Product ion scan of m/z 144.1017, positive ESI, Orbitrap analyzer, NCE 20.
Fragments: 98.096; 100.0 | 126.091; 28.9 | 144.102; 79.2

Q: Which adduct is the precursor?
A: [M+H]+
Q: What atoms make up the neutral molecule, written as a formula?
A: C7H13NO2
Q: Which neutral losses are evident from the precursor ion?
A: H2O (water) to 126.091; CH2O2 (formic acid (or H2O + CO)) to 98.096
Q: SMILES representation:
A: CC1(C(=O)O)CCCNC1
